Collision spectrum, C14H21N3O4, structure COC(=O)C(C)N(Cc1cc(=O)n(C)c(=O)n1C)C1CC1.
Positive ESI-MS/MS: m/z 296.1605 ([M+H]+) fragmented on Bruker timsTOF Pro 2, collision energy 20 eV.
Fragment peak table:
# dominant, over 30%
136.076 [C8H10NO+]	193.099 [C10H13N2O2+]	209.116	236.139 [C12H18N3O2+]	296.161 [C14H22N3O4+]
# intermediate, 5 to 30%
128.108 [C7H14NO+]	156.101 [C8H14NO2+]	167.082	180.077 [C8H10N3O2+]	191.083 [C10H11N2O2+]	192.091 [C10H12N2O2+]	208.108 [C10H14N3O2+]
